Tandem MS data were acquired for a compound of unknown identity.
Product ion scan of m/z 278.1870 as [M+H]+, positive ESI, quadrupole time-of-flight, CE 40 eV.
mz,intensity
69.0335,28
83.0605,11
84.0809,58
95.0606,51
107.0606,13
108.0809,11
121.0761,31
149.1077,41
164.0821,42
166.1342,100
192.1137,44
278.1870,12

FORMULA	C15H23N3O2
SMILES	Cn1nccc1C1CCN(C(=O)CC2CCOC2)CC1
